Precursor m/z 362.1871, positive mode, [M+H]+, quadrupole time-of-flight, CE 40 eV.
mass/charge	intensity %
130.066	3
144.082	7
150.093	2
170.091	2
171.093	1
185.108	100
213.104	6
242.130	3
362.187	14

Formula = C22H23N3O2
Groups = amide; benzene ring; pyrazole
Smiles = Cc1ccc2c(c1)OCCN2C(=O)Cc1c(C)nn(-c2ccccc2)c1C
